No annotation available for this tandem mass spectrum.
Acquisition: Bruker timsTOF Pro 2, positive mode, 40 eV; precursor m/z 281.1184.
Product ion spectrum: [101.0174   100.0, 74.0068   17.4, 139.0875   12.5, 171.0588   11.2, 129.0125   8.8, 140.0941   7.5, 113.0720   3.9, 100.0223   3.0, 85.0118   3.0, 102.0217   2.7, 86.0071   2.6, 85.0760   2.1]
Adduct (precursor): [M+H]+
Elemental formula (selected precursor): C11H17N6OS+
Deduce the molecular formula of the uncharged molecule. C11H16N6OS
What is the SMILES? C=CCn1nnnc1SC(C)c1nc(C(C)C)no1
